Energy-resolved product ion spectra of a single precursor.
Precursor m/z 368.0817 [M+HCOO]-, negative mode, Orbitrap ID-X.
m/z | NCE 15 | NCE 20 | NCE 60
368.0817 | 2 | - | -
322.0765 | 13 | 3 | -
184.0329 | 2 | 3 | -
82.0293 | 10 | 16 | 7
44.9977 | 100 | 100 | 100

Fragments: 322.0765 C15H14ClFN3O2-, 82.0293 C4H4NO-
Formula: C15H15ClFN3O2
Smiles: Cc1cc(CNC(=O)NC2CC2c2ccc(Cl)c(F)c2)no1
